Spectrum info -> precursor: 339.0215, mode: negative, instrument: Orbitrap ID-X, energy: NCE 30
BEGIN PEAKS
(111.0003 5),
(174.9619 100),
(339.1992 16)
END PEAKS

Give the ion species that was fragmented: [M-H]-
Possible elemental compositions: C14H13ClN2O4S (+0.9 ppm), C12H15ClF2N2OS2 (+1.6 ppm), C18H7F3N2S (+1.7 ppm), C10H11F3N4O2S2 (+3.6 ppm), C10H6F2N8O2S (-4.3 ppm); 71 CHNOPSFCl formulas within 5 ppm
Best-fit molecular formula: C14H13ClN2O4S
Ion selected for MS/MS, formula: C14H12ClN2O4S-
Main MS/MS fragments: 174.9619 C6H4ClO2S-, 111.0003 C6H4Cl-
In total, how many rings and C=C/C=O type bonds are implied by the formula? 9
Any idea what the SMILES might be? O=S(=O)(c1cccc(Cl)c1)N(CC(=O)O)Cc1ccccn1
